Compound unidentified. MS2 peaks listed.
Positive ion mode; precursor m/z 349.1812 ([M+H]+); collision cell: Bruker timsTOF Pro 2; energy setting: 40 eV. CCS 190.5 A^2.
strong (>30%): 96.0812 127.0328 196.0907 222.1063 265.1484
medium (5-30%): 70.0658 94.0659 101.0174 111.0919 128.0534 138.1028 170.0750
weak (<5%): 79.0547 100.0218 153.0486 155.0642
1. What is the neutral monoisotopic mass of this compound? 348.1732
2. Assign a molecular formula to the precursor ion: C16H25N6OS+
3. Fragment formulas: 265.1484 C13H21N4S+, 222.1063 C11H16N3S+, 196.0907 C9H14N3S+, 170.0750 C7H12N3S+, 127.0328 C5H7N2S+, 96.0812 C6H10N+, 94.0659 C6H8N+, 70.0658 C4H8N+
4. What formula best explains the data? C16H24N6OS
5. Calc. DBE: 8
6. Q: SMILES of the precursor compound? Cc1noc(C(C)N2CCN(c3nc(C4CCCC4)ns3)CC2)n1
